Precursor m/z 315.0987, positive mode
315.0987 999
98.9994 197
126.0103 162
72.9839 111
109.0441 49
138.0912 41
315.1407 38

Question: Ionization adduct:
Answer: [M+Na]+
Question: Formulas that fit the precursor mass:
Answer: C11H20N2O5S (+0.6 ppm), C14H17ClN4O (+1.3 ppm), C12H16N6OS (-3.9 ppm); 19 CHNOPSFCl formulas within 5 ppm
Question: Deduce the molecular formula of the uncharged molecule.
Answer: C11H20N2O5S
Question: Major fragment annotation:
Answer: 138.0912 C8H12NO+
Question: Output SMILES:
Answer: CCS(=O)(=O)N1CCN(C(=O)C2COCCO2)CC1
Question: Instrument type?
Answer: Orbitrap ID-X, MSn scans merged into one pseudo-MS2
Question: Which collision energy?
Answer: merged NCE 20/30/40/60
